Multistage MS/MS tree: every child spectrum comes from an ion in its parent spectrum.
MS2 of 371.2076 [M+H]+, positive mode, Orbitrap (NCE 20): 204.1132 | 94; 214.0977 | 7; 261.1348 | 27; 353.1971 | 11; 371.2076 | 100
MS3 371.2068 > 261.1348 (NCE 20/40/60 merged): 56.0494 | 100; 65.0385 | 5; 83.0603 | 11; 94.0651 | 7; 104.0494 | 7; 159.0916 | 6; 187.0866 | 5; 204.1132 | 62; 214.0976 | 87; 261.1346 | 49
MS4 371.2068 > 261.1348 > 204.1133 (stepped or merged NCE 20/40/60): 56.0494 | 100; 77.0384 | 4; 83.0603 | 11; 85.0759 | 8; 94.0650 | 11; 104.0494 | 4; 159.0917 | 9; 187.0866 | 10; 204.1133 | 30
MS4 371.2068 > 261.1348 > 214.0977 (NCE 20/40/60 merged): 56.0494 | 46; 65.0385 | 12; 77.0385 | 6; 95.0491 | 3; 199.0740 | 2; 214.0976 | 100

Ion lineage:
C20H27N4O3+ -(C7H10O)-> C13H17N4O2+ -(C2H3NO)-> C11H14N3O+
C20H27N4O3+ -(C7H10O)-> C13H17N4O2+ -(CH5NO)-> C12H12N3O+
{"formula": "C20H26N4O3", "smiles": "Cc1c(NC(=O)CNC(=O)C2CCCCC2)c(=O)n(-c2ccccc2)n1C"}
